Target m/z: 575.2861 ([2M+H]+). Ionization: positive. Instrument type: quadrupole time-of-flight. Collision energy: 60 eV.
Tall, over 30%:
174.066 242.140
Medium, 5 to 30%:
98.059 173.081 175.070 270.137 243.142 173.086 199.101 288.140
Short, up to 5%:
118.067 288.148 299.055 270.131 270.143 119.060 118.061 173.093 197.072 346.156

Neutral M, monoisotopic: 287.1382
What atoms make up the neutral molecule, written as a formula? C14H17N5O2
Candidate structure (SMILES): CN1CCC(NC(=O)c2cc(-c3ccn(C)c3)[nH]n2)C1=O
